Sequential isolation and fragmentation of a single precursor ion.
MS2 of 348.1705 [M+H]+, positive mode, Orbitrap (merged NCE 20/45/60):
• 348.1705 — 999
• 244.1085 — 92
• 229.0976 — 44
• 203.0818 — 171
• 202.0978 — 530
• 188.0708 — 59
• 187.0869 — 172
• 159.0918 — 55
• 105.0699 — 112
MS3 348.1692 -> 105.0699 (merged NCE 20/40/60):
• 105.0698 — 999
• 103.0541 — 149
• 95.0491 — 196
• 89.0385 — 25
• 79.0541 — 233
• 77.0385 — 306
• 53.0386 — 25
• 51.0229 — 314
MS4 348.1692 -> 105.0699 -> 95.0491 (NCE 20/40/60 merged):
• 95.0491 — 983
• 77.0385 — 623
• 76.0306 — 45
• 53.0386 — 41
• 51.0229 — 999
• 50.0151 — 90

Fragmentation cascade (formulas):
C21H22N3O2+ -(C13H13N3O2)-> C8H9+
Give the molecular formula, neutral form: C21H21N3O2
Connectivity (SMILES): CC(=O)Nc1cc(C(=O)NC(C)c2ccccc2)c2ccc(C)nc2c1
Compound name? 7-ACETAMIDO-2-METHYL-N-(1-PHENYLETHYL)QUINOLINE-5-CARBOXAMIDE
